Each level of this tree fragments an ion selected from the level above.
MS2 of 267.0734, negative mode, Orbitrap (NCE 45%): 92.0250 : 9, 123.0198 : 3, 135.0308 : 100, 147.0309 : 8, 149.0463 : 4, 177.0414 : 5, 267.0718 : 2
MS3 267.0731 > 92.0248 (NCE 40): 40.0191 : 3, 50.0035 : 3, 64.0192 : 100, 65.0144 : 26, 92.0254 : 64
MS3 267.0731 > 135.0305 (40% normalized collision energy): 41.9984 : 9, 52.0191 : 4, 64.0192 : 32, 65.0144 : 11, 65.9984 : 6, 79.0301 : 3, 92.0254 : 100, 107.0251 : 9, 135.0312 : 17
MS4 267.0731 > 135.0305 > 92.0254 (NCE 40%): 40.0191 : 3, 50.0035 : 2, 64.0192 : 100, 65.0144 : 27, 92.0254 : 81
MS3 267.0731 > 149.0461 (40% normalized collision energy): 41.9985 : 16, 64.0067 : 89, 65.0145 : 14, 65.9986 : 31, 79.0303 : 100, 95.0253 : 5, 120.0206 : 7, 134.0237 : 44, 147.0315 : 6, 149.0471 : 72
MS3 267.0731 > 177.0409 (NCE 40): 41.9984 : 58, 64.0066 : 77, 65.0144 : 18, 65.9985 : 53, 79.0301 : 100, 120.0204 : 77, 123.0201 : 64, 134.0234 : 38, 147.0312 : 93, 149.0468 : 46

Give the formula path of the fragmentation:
C10H11N4O5- -(C3H6O3)-> C7H5N4O2-
1. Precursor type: [M-H]-
2. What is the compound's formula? C10H12N4O5
3. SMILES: OCC1OC(n2ncc3c(O)ncnc32)C(O)C1O
